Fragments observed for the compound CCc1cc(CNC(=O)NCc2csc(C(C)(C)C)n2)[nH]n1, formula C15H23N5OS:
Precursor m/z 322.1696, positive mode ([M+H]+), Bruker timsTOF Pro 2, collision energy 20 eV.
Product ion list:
- INTENSE (over 30%): 109.077, 126.103, 154.069, 171.096, 197.075, 322.170
- MODERATE (5 to 30%): 152.083
Collision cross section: 180.8
